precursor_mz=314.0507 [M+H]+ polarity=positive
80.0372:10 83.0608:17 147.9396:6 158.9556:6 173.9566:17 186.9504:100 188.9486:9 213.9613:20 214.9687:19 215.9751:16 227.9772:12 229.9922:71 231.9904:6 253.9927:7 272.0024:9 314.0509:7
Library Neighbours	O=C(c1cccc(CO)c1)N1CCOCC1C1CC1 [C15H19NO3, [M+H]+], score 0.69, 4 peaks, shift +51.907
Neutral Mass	313.0426
Formula	C12H16BrN3O2
Precursor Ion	C12H17BrN3O2+
Fragments	272.0024 C9H11BrN3O2+; 229.9922 C7H9BrN3O+; 227.9772 C7H7BrN3O+; 215.9751 C6H7BrN3O+; 213.9613 C6H5BrN3O+; 186.9504 C5H4BrN2O+; 83.0608 C4H7N2+; 80.0372 C4H4N2+
Smiles	COc1nc(N2CCOC(C3CC3)C2)ncc1Br
Name	4-(5-bromo-4-methoxypyrimidin-2-yl)-2-cyclopropylmorpholine
Instrument	Bruker timsTOF Pro 2
Collision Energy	40 eV
Ccs	164.4
